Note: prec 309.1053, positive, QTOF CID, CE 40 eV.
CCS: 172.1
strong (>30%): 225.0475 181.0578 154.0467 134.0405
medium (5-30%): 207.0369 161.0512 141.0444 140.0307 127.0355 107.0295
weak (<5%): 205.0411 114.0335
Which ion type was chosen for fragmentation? [M+H]+
Neutral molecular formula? C15H14F2N2O3
How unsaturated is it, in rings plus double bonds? 9
Output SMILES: O=C(OC1CCOCC1)c1c[nH]nc1-c1c(F)cccc1F
